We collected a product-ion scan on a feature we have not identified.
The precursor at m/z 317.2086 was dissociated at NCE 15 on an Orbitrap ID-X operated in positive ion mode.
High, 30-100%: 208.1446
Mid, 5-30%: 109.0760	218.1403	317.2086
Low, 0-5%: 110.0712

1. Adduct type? [M+H]+
2. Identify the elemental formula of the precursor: C16H25N6O+
3. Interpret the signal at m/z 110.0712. C5H8N3+
4. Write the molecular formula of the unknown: C16H24N6O
5. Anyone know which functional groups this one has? methoxy; tertiary amine; pyrrolidine; pyrazole
6. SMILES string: CCn1cc(CN2CC(OC)CC2c2nnc3n2CCC3)cn1
